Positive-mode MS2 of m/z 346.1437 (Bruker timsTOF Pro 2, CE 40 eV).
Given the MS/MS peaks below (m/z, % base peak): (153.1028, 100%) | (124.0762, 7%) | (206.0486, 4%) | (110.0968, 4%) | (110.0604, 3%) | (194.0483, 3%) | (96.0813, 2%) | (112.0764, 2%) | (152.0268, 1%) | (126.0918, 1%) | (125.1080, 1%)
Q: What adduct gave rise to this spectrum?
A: [M+H]+
Q: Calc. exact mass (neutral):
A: 345.1356
Q: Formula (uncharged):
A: C17H20ClN5O
Q: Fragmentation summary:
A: 206.0486 C10H9ClN3+, 153.1028 C8H13N2O+, 124.0762 C7H10NO+, 110.0968 C7H12N+, 110.0604 C6H8NO+
Q: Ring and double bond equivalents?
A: 10
Q: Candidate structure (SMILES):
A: Cn1c(CN2CCCC3C(=O)NCC32)nnc1-c1ccc(Cl)cc1
